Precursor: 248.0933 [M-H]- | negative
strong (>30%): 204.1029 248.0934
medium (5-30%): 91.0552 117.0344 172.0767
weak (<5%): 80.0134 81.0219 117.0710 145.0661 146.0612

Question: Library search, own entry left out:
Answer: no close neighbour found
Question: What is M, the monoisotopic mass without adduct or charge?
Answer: 249.1001
Question: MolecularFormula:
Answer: C13H15NO4
Question: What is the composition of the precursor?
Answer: C13H14NO4-
Question: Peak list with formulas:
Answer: 204.1029 C12H14NO2-; 172.0767 C11H10NO-; 145.0661 C10H9O-; 117.0344 C8H5O-; 91.0552 C7H7-
Question: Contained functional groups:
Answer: carboxylic acid; amide; methoxy; benzene ring
Question: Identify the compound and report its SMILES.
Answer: COC1CN(C(=O)Cc2cccc(C(=O)O)c2)C1
Question: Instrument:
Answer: Bruker timsTOF Pro 2
Question: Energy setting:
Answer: stepped 20/40/60 eV
Question: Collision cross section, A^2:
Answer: 162.5
